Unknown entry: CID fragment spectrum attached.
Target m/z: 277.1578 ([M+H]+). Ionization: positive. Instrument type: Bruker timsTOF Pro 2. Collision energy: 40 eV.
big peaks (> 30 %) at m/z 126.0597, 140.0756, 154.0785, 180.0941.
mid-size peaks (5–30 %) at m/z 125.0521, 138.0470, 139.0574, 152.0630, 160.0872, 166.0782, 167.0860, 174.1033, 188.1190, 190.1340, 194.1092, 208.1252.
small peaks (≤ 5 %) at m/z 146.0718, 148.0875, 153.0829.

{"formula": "C13H17FN6", "groups": "aniline nitrogen, piperidine, pyrimidine, aryl fluoride", "smiles": "C1CC(n2ccnn2)CCN1c1ncnc(CC)c1F"}
